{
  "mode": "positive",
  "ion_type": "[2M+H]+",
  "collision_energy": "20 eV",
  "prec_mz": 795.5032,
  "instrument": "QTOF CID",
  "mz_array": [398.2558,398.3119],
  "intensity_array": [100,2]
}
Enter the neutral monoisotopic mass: 397.2478. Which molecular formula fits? C22H31N5O2. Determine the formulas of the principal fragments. 398.2558 C22H32N5O2+.
